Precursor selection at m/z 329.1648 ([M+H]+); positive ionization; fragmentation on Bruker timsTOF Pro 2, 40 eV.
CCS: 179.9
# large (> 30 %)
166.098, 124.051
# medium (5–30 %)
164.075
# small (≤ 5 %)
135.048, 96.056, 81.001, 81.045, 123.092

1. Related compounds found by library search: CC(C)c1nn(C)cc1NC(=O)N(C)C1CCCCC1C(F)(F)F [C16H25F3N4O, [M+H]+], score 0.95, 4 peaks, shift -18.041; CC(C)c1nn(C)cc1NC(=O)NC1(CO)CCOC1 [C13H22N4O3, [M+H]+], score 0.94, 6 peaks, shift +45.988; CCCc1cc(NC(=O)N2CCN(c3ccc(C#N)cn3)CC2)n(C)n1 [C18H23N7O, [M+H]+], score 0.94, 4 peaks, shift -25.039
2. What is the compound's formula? C14H24N4O3S
3. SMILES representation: C1CS(=O)(=O)CC(C)CN1C(=O)Nc1cn(C)nc1C(C)C
